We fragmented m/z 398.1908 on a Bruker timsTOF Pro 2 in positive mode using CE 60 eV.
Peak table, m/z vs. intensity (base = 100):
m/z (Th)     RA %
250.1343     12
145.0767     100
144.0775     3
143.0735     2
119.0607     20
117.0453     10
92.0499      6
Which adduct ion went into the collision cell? [M+H]+
Candidate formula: C22H27N3O2S
Canonical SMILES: c1cc(C)n2cc(CNc3cccc(CS(=O)(=O)C4CCCCC4)c3)nc2c1
